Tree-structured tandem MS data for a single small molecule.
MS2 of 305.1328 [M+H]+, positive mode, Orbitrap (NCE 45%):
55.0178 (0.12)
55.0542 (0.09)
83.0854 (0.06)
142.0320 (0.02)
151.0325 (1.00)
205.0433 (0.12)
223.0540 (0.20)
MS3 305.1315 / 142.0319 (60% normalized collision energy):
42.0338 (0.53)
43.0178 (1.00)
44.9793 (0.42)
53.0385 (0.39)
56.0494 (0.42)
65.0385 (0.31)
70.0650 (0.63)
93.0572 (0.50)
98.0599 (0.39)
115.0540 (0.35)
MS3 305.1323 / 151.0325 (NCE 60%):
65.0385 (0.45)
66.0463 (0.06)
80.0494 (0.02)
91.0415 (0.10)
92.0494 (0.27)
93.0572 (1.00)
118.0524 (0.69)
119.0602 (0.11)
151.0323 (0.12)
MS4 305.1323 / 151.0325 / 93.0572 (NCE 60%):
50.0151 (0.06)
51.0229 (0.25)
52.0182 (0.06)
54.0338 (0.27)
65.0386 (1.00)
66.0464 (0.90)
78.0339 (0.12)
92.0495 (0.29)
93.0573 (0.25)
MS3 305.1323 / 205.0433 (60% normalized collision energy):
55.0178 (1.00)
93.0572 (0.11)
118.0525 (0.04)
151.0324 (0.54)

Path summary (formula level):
C16H21N2O2S+, minus C9H14O2 gives C7H7N2S+
C16H21N2O2S+, minus C6H12O gives C10H9N2OS+
- Based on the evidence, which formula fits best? C16H20N2O2S
- Give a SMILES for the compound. O=C(O)CCSc1nc2ccccc2n1C1CCCCC1
